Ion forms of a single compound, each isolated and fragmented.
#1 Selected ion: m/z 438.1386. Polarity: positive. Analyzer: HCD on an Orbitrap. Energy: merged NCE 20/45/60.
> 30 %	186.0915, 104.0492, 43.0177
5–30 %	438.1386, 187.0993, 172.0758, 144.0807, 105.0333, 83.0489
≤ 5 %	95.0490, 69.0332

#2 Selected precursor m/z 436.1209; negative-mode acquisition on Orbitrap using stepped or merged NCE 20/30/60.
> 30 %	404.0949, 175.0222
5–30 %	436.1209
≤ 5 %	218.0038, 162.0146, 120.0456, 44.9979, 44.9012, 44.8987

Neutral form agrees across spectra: 437.1313 from 438.1386 as [M+H]+, 437.1282 from 436.1209 as [M-H]-.
Identify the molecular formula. C24H23NO5S. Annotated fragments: from the [M+H]+ precursor, 187.0993 C12H13NO+, 186.0915 C12H12NO+, 172.0758 C11H10NO+, 144.0807 C10H10N+, 43.0177 C2H3O+. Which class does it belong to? Organoheterocyclic compounds > Azoles > Oxazoles. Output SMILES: COC(Cc1ccc(OCCc2nc(-c3ccccc3)oc2C)c2ccsc12)C(=O)O. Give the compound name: Aleglitazar.
